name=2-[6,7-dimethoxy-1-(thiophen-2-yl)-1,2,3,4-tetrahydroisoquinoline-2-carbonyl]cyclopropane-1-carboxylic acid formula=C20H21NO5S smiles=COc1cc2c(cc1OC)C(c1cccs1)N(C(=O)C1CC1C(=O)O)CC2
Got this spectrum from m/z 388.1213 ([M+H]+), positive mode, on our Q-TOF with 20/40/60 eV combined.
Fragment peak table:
> 30 %: 192.102 [C11H14NO2+],304.119 [C16H18NO5+] | 5–30 %: 113.024 [C5H5O3+],148.076 [C9H10NO+],176.071 [C10H10NO2+],177.079 [C10H11NO2+],259.079 [C15H15O2S+] | ≤ 5 %: 131.073 [C9H9N+],159.068 [C10H9NO+],161.084 [C10H11NO+],225.092
Collision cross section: 193.4
